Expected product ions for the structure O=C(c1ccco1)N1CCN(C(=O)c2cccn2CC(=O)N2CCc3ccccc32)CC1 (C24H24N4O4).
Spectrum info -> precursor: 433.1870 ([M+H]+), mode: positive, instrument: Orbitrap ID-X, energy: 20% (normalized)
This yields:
# major (> 30 %)
314.114 / 253.097
# moderate (5–30 %)
286.119
